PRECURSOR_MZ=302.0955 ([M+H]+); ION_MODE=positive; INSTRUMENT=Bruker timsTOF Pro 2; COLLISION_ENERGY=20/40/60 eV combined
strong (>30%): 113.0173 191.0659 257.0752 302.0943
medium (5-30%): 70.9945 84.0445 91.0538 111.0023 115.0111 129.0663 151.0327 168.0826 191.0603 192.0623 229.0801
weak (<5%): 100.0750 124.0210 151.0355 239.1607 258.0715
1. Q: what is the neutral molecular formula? C15H15N3O2S
2. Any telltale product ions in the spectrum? 91.0538 = benzyl/tropylium
3. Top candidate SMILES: O=C1CCC(C(=O)Nc2nc(Cc3ccccc3)cs2)N1
